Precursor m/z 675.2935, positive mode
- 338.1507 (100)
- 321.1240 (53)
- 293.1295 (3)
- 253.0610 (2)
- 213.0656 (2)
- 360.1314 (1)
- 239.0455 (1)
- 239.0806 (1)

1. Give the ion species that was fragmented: [2M+H]+
2. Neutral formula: C19H19N3O3
3. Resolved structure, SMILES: NC(=O)c1cccc(Oc2ccc(NC(=O)C3CC3C3CC3)cn2)c1
4. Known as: N-[6-(3-carbamoylphenoxy)pyridin-3-yl]-[1,1'-bi(cyclopropane)]-2-carboxamide
5. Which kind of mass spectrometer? Bruker timsTOF Pro 2
6. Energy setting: 20/40/60 eV combined
7. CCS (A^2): 258.3
